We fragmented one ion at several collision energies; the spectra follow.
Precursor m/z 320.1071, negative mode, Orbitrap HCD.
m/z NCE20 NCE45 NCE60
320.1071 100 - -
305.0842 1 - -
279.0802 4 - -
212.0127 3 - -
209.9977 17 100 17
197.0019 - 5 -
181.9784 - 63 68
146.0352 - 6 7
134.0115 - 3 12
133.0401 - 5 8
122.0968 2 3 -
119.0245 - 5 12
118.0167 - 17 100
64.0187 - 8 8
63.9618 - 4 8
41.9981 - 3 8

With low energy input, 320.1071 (C15H18N3O3S-) is the prominent product ion; with high energy input, 118.0167 (C6H2N2O-) is.
adduct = [M-H]-
fragments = 209.9977 C7H4N3O3S-, 181.9784 C6H2N2O3S-, 119.0245 C6H3N2O-, 118.0167 C6H2N2O-
formula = C15H19N3O3S
smiles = Cc1noc2ncc(S(=O)(=O)NCCC3=CCCCC3)cc12
